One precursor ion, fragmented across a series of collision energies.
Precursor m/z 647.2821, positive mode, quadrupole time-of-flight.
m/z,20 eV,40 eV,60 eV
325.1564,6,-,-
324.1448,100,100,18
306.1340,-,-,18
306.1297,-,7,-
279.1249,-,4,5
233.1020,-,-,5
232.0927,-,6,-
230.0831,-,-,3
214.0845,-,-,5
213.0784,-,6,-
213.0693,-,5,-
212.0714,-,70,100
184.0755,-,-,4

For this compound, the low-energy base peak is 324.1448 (C17H18N5O2+) and the high-energy base peak is 212.0714 (C13H10NO2+).
1. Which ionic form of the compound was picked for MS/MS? [2M+H]+
2. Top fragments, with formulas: 324.1448 C17H18N5O2+; 306.1340 C17H16N5O+; 212.0714 C13H10NO2+
3. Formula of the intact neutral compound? C17H17N5O2
4. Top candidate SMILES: c1ccc(COc2cccc(C(=O)Nc3nc(C)n(C)n3)c2)cn1
